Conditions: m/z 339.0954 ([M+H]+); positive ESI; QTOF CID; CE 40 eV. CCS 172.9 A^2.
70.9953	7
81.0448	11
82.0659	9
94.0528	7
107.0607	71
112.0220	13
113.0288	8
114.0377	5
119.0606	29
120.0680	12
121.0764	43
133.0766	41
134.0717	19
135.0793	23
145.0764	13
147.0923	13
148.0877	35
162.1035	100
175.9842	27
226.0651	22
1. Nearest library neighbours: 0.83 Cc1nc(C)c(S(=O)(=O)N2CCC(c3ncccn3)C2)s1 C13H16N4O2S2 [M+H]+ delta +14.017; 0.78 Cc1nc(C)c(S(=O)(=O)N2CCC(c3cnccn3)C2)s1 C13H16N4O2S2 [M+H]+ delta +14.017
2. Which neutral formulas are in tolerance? C8H16Cl2N10O (-1.3 ppm), C14H15F5N2S (+1.5 ppm), C11H16F6N2OS (-1.9 ppm), C14H18N4O2S2 (+3.0 ppm), C14H12F6N2O (+8.1 ppm); 100 CHNOPSFCl formulas within 10 ppm
3. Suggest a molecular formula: C14H18N4O2S2
4. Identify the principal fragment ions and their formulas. 162.1035 C9H12N3+; 148.0877 C8H10N3+; 133.0766 C8H9N2+; 121.0764 C7H9N2+; 107.0607 C6H7N2+
5. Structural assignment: Cc1nc(C)c(S(=O)(=O)N2CCC(c3ncccn3)CC2)s1
